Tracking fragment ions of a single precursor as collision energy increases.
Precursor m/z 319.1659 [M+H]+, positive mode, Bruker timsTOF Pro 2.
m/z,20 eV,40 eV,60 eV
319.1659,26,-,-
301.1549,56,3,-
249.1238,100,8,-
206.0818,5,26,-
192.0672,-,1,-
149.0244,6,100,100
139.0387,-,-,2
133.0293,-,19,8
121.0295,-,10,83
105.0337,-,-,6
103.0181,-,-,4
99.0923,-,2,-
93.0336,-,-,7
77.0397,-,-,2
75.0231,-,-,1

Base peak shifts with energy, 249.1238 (C13H17N2O3+) first, then 149.0244 (C8H5O3+) at the top of the ramp.
1. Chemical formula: C17H22N2O4
2. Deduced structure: CC(C)C(=O)N1CCCN(C(=O)c2cccc(C(=O)O)c2)CC1
